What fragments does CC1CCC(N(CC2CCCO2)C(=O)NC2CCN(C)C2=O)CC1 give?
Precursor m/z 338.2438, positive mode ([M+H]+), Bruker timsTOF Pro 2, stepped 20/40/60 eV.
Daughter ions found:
# Large, 30-100%
224.165; 198.186; 338.244; 97.101; 128.071
# Medium, 5-30%
115.087; 85.065; 102.092; 83.049; 100.076; 141.066
# Small, 0-5%
113.072; 67.054; 196.171; 69.070; 72.045; 82.029
CCS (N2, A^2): 185.0
